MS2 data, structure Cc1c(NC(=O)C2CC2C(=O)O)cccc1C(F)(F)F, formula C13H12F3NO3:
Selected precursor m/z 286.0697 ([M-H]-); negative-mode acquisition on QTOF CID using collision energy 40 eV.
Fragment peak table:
Mz: [154.048, 224.070, 174.054, 184.057, 164.051, 134.041, 204.063, 114.035, 242.080, 222.074, 189.039, 200.033]
h: [100, 87, 45, 24, 18, 16, 10, 9, 7, 6, 6, 5]
annotation: ["C8H6F2N-", "C12H9F3N-", "C8H7F3N-", null, null, "C8H5FN-", "C12H8F2N-", "C8H4N-", "C12H11F3NO-", null, "C11H5F2N-", "C9H5F3NO-"]
Collision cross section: 163.9
